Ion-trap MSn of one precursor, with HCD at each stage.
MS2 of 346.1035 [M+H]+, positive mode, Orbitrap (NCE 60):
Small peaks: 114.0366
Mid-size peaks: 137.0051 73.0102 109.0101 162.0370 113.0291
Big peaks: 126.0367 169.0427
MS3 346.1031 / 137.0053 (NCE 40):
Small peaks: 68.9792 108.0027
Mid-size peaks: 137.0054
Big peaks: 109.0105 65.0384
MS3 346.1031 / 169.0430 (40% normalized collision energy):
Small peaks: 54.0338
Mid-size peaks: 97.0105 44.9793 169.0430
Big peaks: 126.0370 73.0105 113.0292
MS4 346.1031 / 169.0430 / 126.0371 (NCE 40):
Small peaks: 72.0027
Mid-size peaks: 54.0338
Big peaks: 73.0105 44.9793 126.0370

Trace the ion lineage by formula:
C17H20N3OS2+, minus C10H15N3S gives C7H5OS+
C17H20N3OS2+, minus C10H11NS gives C7H9N2OS+, minus CHNO gives C6H8NS+
formula	C17H19N3OS2
name	EiM08-39271
smiles	C(=O)(CC(c1ccsc1)n1cccc1)NCCc1nc(C)cs1
